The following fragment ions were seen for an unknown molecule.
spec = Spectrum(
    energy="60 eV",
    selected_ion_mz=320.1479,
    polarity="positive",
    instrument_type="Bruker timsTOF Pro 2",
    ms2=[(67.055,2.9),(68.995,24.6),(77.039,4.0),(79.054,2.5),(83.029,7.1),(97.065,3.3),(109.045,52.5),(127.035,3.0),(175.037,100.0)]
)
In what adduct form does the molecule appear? [M+H]+
What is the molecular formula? C15H20F3NO3
Structure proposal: CN(Cc1ccc(OC(F)(F)F)cc1)C1(CO)CCOCC1
